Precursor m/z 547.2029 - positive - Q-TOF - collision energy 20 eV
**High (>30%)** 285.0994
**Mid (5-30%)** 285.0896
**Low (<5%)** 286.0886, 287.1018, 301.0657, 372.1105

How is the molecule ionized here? [2M+Na]+. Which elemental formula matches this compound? C12H14N4O3.
